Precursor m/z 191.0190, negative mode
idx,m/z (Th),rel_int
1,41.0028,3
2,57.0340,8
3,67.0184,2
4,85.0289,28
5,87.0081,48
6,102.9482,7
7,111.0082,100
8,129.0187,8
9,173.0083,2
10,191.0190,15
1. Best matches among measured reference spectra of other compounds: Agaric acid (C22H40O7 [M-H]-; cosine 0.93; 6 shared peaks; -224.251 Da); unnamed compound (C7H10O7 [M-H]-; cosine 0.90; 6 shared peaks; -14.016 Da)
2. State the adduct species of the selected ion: [M-H]-
3. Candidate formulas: C7H7ClF2N2 (-1.6 ppm), C5H3F3N4O (+2.0 ppm), C6H8O7 (-3.8 ppm); 4 CHNOPSFCl formulas within 5 ppm
4. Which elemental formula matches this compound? C6H8O7
5. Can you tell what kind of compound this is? Carboxylic acids and derivatives / Tricarboxylic acids and derivatives
6. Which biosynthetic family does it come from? Fatty acids; Fatty Acids and Conjugates; Hydroxy fatty acids
7. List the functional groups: carboxylic acid; alcohol
8. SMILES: O=C(O)CC(O)(CC(=O)O)C(=O)O
9. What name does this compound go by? citric acid
10. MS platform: Orbitrap ID-X
11. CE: merged NCE 20/30/60
